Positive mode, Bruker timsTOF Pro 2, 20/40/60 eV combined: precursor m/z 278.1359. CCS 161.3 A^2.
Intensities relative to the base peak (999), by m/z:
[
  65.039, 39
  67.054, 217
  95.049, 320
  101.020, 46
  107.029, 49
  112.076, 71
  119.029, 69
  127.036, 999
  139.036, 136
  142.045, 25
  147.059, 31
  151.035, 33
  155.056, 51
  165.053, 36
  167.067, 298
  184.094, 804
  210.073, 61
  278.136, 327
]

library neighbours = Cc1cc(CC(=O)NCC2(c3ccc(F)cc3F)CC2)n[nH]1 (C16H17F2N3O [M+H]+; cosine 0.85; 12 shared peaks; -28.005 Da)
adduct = [M+H-H2O]+
candidate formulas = C11H17N7O3 (-0.3 ppm), C9H19F2N7S (+0.4 ppm), C16H19F2NO2 (+2.7 ppm), C19H18FNO (+6.6 ppm); 22 CHNOPSFCl formulas within 10 ppm
formula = C16H19F2NO2
fragments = 184.094 C10H12F2N+, 127.036 C7H5F2+, 95.049 C6H7O+
smiles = O=C(NCC1(c2ccc(F)cc2F)CC1)C1(O)CCCC1
